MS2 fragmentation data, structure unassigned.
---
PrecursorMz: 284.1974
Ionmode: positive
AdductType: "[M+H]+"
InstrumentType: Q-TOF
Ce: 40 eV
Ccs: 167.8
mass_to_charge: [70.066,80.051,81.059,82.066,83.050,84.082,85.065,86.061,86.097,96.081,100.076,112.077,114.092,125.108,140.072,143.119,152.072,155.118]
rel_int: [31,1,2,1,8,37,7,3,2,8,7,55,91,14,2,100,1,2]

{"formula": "C14H25N3O3", "smiles": "CNC(=O)C1CCCN(C(=O)CNCC2CCCO2)C1"}
